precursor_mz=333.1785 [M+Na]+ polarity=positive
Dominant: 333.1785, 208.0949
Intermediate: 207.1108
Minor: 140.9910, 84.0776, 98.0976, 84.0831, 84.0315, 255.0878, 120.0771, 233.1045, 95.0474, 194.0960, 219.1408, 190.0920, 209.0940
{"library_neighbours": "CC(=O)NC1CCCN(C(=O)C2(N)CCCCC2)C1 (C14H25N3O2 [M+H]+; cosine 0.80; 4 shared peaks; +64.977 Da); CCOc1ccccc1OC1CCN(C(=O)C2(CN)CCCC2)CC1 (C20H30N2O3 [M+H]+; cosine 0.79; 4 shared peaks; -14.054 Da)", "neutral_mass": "310.1893", "formula": "C16H26N2O4", "precursor_ion": "C16H26N2NaO4+", "smiles": "C1CCCC(NC(=O)C2CC(=O)N(CC(C)C)C2)(C(=O)O)C1", "name": "1-[1-(2-methylpropyl)-5-oxopyrrolidine-3-amido]cyclohexane-1-carboxylic acid", "instrument": "Bruker timsTOF Pro 2", "collision_energy": "stepped 20/40/60 eV", "ccs": "181.8"}
